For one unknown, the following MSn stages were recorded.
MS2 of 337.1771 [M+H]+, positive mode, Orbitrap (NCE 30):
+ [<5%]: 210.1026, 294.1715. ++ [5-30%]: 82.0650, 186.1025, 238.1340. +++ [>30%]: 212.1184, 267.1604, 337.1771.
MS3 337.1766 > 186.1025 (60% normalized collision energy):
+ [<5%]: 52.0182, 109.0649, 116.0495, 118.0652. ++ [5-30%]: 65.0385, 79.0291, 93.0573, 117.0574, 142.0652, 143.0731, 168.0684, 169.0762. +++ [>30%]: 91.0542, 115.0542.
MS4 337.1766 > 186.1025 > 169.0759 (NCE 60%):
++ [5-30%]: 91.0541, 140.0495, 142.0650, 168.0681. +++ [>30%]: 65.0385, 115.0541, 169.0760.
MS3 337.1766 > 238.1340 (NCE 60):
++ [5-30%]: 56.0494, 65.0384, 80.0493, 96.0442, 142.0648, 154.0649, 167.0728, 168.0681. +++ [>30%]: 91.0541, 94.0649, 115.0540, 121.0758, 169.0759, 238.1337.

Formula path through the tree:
C18H21N6O+ -(C7H9N3O)-> C11H12N3+ -(H3N)-> C11H9N2+
C18H21N6O+ -(C3H5N3O)-> C15H16N3+
formula	C18H20N6O
smiles	Cc1ccccc1-c1ccc(N2CCN(Cc3nnco3)CC2)nn1
